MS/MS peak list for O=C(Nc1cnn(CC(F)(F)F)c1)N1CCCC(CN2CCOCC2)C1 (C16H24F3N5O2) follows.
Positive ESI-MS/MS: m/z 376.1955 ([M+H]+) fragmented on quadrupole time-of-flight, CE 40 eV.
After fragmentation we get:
{"msms": {"96.0819": 35, "98.0977": 319, "100.0766": 991, "124.0768": 127, "126.0926": 21, "185.1658": 146, "192.0390": 124, "211.1452": 999, "289.1280": 161, "376.1967": 96}}
CCS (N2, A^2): 182.4
